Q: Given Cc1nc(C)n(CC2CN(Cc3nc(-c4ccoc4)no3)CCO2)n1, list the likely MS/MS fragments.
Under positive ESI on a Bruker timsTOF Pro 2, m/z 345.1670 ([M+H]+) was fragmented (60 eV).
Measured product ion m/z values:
    66.0339 = 37
    70.0652 = 67
    72.0441 = 30
    82.0652 = 106
    84.0443 = 68
    84.0807 = 76
    93.0212 = 40
    94.0287 = 229
    94.0655 = 36
    95.0606 = 50
    98.0714 = 98
    112.0758 = 961
    119.0604 = 32
    121.0400 = 999
    124.0874 = 97
    135.0549 = 36
    136.0870 = 130
    152.0828 = 35
    154.0980 = 206
    166.0974 = 36
CCS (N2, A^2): 175.2
